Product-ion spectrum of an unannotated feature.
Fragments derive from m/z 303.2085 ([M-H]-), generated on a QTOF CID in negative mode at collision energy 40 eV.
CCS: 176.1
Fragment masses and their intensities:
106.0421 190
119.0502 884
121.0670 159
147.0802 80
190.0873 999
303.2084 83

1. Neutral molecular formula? C18H28N2O2
2. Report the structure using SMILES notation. CC(CCc1ccc(O)cc1)NC(=O)N1CCCCCCC1
3. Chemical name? N-[4-(4-hydroxyphenyl)butan-2-yl]azocane-1-carboxamide
